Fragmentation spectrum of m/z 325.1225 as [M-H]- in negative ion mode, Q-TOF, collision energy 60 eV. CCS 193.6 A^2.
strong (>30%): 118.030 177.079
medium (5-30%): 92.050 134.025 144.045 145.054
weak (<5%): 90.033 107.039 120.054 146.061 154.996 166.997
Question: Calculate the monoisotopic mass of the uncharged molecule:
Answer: 326.1300
Question: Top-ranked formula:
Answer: C15H22N2O4S
Question: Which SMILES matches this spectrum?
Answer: COCCC(=O)Nc1ccc(S(=O)(=O)NC2CCCC2)cc1
